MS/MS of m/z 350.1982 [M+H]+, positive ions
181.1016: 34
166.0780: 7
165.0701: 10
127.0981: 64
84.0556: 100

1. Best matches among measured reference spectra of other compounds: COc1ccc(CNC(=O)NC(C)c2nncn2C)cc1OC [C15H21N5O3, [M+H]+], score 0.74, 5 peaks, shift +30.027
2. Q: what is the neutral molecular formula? C20H23N5O
3. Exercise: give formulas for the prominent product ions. 181.1016 C14H13+; 166.0780 C13H10+; 165.0701 C13H9+; 127.0981 C5H11N4+; 84.0556 C3H6N3+
4. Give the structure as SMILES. Cc1cccc(-c2ccc(CNC(=O)N(C)Cc3ncnn3C)cc2)c1
5. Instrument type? Bruker timsTOF Pro 2
6. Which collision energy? stepped 20/40/60 eV
7. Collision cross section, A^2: 194.3
